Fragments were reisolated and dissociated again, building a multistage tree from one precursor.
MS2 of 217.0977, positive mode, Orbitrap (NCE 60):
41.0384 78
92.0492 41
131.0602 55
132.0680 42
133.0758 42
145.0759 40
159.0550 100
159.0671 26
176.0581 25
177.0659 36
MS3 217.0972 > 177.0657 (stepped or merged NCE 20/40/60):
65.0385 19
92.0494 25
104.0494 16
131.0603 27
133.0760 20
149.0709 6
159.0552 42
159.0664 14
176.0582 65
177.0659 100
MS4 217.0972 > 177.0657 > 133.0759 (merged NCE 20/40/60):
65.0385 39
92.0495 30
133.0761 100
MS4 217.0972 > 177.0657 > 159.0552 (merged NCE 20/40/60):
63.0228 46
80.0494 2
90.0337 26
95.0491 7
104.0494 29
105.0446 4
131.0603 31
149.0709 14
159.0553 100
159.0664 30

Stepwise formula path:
C12H13N2O2+ -(C3H4)-> C9H9N2O2+ -(CO2)-> C8H9N2+
C12H13N2O2+ -(C3H4)-> C9H9N2O2+ -(H2O)-> C9H7N2O+
{"adduct": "[M+H]+", "formula": "C12H12N2O2", "smiles": "Cc1nc2cc(C(=O)O)ccc2n1C1CC1"}
